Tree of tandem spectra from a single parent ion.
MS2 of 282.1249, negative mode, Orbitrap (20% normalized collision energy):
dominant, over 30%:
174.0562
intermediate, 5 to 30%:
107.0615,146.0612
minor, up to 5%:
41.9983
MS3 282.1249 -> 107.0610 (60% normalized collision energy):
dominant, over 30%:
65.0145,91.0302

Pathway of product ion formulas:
C16H16N3O2- -(C10H9NO2)-> C6H7N2-
State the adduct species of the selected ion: [M-H]-. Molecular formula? C16H17N3O2. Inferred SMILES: Cc1cnccc1NC(=O)NC1c2ccccc2CC1O.
